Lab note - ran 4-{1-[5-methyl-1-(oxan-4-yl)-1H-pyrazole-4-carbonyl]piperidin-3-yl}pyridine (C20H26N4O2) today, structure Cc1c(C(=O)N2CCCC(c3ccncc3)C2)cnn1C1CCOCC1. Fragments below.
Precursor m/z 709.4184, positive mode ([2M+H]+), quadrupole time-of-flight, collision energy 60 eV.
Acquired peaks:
120.078:2 120.080:6 146.098:36 163.118:2 189.105:3 193.089:3 193.097:27 271.156:6 283.158:3 355.215:100
